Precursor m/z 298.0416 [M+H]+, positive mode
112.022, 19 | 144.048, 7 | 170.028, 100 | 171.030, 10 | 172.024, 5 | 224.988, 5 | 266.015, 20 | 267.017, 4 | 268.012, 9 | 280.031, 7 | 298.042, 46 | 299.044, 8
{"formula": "C12H12ClN3O2S", "fragments": "280.031 C12H11ClN3OS+, 266.015 C11H9ClN3OS+, 170.028 C7H8NO2S+, 144.048 C6H10NOS+, 112.022 C5H6NS+", "smiles": "COCc1nc(C)c(C(=O)Nc2ncccc2Cl)s1", "instrument": "Bruker timsTOF Pro 2", "collision_energy": "20 eV", "ccs": "163.6"}
